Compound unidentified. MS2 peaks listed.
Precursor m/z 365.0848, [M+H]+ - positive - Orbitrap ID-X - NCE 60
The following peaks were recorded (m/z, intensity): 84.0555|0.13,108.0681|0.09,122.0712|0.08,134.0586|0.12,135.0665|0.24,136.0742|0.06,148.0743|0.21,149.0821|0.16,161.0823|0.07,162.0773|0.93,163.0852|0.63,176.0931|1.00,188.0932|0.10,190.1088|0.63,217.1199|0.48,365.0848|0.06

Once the [M+H]+ adduct is accounted for, M = 365.0848 - 1.0073 = 364.0775 Da.
Mass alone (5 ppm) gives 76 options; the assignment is C14H16N6O2S2, error -0.3 ppm, RDBE 10.
Reading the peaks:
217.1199 C10H13N6+, loss of C4H4O2S2
190.1088 C9H12N5+, loss of C5H5NO2S2
188.0932 C9H10N5+, loss of C5H7NO2S2
176.0931 C8H10N5+, loss of C6H7NO2S2
163.0852 C7H9N5+, loss of C7H8NO2S2
162.0773 C7H8N5+, loss of C7H9NO2S2
161.0823 C8H9N4+, loss of C6H8N2O2S2
135.0665 C6H7N4+, loss of C8H10N2O2S2
134.0586 C6H6N4+, loss of C8H11N2O2S2
Proposed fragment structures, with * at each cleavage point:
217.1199 *N1CCN(c2cnn3c(C)nnc3c2)CC1
135.0665 *c1cnn2c(C)nnc2c1
134.0586 *c1cnn2c(C)nnc2c1
This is 1-{3-METHYL-[1,2,4]TRIAZOLO[4,3-B]PYRIDAZIN-7-YL}-4-(THIOPHENE-2-SULFONYL)PIPERAZINE (C14H16N6O2S2): N1(c2cnn3c(C)nnc3c2)CCN(S(=O)(=O)c2cccs2)CC1
